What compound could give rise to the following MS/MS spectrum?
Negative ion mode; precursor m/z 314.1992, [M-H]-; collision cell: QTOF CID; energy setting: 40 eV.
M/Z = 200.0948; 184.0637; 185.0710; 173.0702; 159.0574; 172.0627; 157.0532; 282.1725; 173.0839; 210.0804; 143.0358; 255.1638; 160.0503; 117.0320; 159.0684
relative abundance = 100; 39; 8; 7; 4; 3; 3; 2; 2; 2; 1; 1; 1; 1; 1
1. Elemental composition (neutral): C17H25N5O
2. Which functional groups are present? methoxy, aniline nitrogen, pyridine, pyrimidine
3. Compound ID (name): N4-(2,2-diethyl-3-methoxycyclobutyl)-N4-methylpyrido[2,3-d]pyrimidine-4,7-diamine
4. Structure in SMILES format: CCC1(CC)C(OC)CC1N(C)c1ncnc2nc(N)ccc12
